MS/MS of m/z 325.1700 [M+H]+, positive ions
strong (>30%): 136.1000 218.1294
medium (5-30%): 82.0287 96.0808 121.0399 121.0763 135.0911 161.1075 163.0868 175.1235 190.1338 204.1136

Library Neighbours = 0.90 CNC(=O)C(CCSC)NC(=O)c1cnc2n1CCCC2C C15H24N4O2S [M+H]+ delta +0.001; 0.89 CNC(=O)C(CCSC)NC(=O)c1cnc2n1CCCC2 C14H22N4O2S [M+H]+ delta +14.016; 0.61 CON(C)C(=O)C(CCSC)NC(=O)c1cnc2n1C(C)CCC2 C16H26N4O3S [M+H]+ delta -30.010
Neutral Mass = 324.1620
Candidate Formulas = C10H19F3N8O (-2.1 ppm), C15H24N4O2S (+2.2 ppm), C12H26Cl2N6 (+9.6 ppm), C13H23F3N4S (+9.8 ppm); 32 CHNOPSFCl formulas within 10 ppm
Formula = C15H24N4O2S
Smiles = CNC(=O)C(CCSC)NC(=O)c1cnc2n1CCC(C)C2
Name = (2S)-N-methyl-2-({7-methyl-5H,6H,7H,8H-imidazo[1,2-a]pyridin-3-yl}formamido)-4-(methylsulfanyl)butanamide
Instrument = Bruker timsTOF Pro 2
Collision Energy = 60 eV
Ccs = 182.4
